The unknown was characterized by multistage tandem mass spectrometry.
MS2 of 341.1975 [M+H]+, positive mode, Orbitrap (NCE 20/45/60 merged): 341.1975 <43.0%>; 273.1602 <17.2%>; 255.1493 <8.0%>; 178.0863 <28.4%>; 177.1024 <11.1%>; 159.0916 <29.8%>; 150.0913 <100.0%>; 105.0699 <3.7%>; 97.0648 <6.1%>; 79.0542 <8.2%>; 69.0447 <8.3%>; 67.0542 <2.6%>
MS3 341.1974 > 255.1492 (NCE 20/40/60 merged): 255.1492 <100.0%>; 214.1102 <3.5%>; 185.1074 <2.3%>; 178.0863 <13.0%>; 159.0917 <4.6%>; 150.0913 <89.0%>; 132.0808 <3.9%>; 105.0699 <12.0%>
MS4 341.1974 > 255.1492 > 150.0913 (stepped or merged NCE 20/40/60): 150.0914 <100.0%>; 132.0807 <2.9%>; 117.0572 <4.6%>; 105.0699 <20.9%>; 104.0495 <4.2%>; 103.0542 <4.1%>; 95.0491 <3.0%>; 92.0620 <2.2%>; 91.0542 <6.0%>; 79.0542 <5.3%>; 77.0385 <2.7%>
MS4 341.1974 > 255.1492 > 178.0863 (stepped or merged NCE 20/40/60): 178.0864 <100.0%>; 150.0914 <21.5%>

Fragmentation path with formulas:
C19H25N4O2+ -(C3H6N2O)-> C16H19N2O+ -(C7H7N)-> C9H12NO+
FORMULA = C19H24N4O2
SMILES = O=C(NC1CC(Cn2ccnc2)CC1O)c1cc2c(cn1)CCCC2
